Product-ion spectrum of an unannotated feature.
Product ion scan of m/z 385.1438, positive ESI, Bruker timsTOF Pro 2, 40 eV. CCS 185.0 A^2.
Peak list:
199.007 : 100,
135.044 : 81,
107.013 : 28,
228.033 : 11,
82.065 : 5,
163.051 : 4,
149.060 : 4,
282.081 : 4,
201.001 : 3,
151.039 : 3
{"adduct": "[M+H]+", "formula": "C17H24N2O6S", "smiles": "CCN(CC(=O)O)C1CCN(S(=O)(=O)c2cccc3c2OCCO3)CC1"}
